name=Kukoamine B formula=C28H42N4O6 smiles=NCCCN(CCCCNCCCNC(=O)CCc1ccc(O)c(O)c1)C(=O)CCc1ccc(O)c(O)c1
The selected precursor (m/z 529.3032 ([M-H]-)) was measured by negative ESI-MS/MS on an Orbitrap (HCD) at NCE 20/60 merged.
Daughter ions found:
+++ (above 30% of base peak): m/z 115.087; 121.029; 365.255; 529.303
++ (5-30%): m/z 58.029; 109.029; 137.060; 163.039; 228.171; 243.218; 285.228; 407.266
